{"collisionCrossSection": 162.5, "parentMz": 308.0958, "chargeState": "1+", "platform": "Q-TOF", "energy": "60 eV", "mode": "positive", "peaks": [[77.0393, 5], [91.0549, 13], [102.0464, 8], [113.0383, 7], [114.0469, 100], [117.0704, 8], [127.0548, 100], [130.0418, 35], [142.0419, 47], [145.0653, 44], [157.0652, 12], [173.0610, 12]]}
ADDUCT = [M+H]+
NEUTRAL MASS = 307.0878
PRECURSOR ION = C15H18NO4S+
FORMULA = C15H17NO4S
RDBE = 8
GROUPS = methoxy; sulfonamide; benzene ring; morpholine
SMILES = c1(OC)ccc(S(=O)(=O)N2CCOCC2)c2ccccc12
